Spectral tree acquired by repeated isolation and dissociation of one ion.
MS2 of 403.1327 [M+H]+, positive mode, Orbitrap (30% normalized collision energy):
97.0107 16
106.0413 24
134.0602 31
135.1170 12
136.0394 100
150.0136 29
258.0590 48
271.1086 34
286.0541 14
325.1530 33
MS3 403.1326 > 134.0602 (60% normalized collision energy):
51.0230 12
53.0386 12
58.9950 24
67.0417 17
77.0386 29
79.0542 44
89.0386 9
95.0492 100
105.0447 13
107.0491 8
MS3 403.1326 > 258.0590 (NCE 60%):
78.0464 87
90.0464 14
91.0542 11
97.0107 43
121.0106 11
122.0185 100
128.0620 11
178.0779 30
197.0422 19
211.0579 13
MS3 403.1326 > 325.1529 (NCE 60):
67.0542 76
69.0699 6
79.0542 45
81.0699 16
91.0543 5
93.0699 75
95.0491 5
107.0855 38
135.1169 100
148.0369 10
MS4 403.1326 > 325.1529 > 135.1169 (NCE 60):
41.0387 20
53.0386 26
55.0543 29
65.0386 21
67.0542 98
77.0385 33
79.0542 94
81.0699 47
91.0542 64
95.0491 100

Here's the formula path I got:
C20H23N2O5S+ -(C12H15NO4S)-> C8H8NO+
C20H23N2O5S+ -(C6H11NO3)-> C14H12NO2S+
C20H23N2O5S+ -(CH2O2S)-> C19H21N2O3+
{"formula": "C20H22N2O5S", "smiles": "CCOC(=O)C1CSC(Cc2ccc(OCc3ccc([N+](=O)[O-])cc3)cc2)N1"}
